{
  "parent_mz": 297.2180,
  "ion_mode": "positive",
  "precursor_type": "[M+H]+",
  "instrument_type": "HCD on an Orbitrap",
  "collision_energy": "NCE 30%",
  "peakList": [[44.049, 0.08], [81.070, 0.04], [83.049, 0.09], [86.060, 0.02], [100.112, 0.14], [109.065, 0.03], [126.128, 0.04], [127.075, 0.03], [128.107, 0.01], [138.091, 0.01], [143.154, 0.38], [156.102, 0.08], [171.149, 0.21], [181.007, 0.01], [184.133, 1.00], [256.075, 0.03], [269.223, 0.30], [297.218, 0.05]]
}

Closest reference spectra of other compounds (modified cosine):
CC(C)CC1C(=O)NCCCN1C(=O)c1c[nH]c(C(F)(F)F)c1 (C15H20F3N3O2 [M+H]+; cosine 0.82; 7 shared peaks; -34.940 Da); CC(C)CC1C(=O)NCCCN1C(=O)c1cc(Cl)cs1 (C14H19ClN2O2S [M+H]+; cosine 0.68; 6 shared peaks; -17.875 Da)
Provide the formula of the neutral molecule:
C16H28N2O3
Best-matching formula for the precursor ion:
C16H29N2O3+
Canonical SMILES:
CC(C)CC1C(=O)NCCCN1C(=O)CCC1CCOC1
